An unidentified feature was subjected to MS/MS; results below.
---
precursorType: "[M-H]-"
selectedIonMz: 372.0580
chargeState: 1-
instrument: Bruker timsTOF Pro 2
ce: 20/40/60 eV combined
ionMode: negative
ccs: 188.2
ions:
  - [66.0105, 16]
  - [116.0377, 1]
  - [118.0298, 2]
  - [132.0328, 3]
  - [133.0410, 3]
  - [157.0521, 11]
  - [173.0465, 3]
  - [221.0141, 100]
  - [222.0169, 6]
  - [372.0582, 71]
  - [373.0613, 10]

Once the [M-H]- adduct is accounted for, M = 372.0580 + 1.0073 = 373.0653 Da.
Of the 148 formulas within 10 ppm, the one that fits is C16H12FN5O3S (+2.1 ppm, RDBE 13).
Explaining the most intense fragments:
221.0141 C8H5N4O2S-, loss of C8H6FNO
157.0521 C8H5N4-, loss of C8H6FNO3S
66.0105 C2N3-, loss of C14H11FN2O3S
Pieces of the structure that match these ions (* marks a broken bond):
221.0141 *c1nc2n(n1)-c1ccccc1S(=O)(=O)N2
Output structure O=C(NCc1ccc(F)cc1)c1nc2n(n1)-c1ccccc1S(=O)(=O)N2, formula C16H12FN5O3S.
